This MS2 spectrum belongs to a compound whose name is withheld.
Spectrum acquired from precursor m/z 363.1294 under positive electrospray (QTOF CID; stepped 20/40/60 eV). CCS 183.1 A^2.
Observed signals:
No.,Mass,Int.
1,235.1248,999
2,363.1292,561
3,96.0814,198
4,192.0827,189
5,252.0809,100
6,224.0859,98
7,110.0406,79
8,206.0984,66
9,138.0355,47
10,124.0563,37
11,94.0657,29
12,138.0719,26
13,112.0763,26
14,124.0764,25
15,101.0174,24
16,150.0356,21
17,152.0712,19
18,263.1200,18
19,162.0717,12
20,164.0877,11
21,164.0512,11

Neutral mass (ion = [M+H]+): 363.1294 - 1.0073 = 362.1221 Da.
106 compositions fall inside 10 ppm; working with C17H19FN4O2S (+2.3 ppm; RDBE 10).
Diagnostic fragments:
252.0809 C11H14N3O2S+, loss of C6H6FN
235.1248 C13H16FN2O+, loss of C4H4N2OS
206.0984 C12H13FNO+, loss of C5H7N3OS
192.0827 C11H11FNO+, loss of C6H9N3OS
138.0355 C7H5FNO+, loss of C10H15N3OS
124.0563 C7H7FN+, loss of C10H13N3O2S
110.0406 C6H5FN+, loss of C11H15N3O2S
96.0814 C6H10N+, loss of C11H10FN3O2S
Structural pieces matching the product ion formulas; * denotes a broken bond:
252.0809 *C(=O)C1CCN(CC(=O)Nc2nccs2)CC1
235.1248 *CN1CCC(C(=O)Nc2ccc(F)cc2)CC1
206.0984 *CCC(CC*)C(=O)Nc1ccc(F)cc1
138.0355 *C(=O)Nc1ccc(F)cc1
Everything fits O=C(CN1CCC(C(=O)Nc2ccc(F)cc2)CC1)Nc1nccs1, a C17H19FN4O2S molecule.
